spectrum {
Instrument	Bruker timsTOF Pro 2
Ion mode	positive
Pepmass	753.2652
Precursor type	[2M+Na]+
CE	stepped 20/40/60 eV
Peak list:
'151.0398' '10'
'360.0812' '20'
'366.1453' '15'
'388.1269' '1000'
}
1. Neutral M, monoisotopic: 365.1376
2. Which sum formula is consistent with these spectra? C20H19N3O4
3. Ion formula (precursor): C40H38N6NaO8+
4. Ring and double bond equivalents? 13
5. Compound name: 4-methoxy-3-[3-(5-methyl-1,3,4-oxadiazol-2-yl)-1,2,3,4-tetrahydroisoquinoline-2-carbonyl]phenol
6. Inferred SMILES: Cc1nnc(C2Cc3ccccc3CN2C(=O)c2cc(O)ccc2OC)o1
